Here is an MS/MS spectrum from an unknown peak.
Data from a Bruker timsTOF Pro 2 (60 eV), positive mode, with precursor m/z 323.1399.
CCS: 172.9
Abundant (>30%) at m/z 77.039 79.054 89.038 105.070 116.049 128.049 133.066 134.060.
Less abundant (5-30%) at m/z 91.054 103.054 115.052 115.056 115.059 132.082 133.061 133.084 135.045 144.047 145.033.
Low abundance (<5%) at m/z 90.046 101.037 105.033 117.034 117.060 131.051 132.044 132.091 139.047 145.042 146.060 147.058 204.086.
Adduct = [M+H]+
Formula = C19H18N2O3
Groups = amide; lactam; alcohol; benzene ring
Smiles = O=C1NCC(C(=O)NC2c3ccccc3CC2O)c2ccccc21
Name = N-[(1S,2S)-2-hydroxy-2,3-dihydro-1H-inden-1-yl]-1-oxo-1,2,3,4-tetrahydroisoquinoline-4-carboxamide
